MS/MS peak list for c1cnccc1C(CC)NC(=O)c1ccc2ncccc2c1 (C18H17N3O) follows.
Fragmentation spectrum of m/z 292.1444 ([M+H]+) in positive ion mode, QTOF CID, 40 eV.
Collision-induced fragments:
STRONG	107.061 [C6H7N2+] 128.050 [C9H6N+] 156.046 [C10H6NO+]
MEDIUM	80.050 [C5H6N+] 120.081 [C8H10N+] 129.058 [C9H7N+]
WEAK	173.072 [C10H9N2O+] 292.145 [C18H18N3O+]
